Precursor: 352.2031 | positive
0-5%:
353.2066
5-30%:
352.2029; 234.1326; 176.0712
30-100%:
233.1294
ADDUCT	[M+H]+
CANDIDATE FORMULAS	C18H26FN3O3 (0.0 ppm), C13H27ClFN7O (+2.4 ppm), C21H25N3O2 (+3.3 ppm), C16H31FNO4P (-4.7 ppm), C13H29N5O4S (+5.1 ppm); 30 CHNOPSFCl formulas within 10 ppm
FORMULA	C21H25N3O2
SMILES	C(NC(=O)c1cccc(NC(=O)CC)c1)C(C)N1CCc2ccccc21
INSTRUMENT	Bruker timsTOF Pro 2
COLLISION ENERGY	20 eV
